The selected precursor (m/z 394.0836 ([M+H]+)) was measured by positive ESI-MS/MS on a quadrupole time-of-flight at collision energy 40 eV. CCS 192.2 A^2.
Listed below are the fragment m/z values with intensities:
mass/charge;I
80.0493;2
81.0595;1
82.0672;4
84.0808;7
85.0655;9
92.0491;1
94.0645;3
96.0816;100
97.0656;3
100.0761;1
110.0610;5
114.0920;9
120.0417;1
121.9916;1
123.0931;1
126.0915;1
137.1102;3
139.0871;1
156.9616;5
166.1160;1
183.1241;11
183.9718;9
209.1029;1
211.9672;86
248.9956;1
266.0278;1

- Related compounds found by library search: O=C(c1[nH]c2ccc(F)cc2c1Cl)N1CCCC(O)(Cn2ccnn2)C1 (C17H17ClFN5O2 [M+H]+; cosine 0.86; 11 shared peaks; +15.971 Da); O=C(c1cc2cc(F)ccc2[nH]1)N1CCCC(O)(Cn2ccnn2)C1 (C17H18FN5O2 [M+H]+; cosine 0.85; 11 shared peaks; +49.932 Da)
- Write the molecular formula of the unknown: C17H17Cl2N5O2
- Main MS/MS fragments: 211.9672 C9H4Cl2NO+, 183.1241 C8H15N4O+, 96.0816 C6H10N+
- In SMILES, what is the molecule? O=C(c1cc2c(Cl)c(Cl)ccc2[nH]1)N1CCCC(O)(Cn2ccnn2)C1
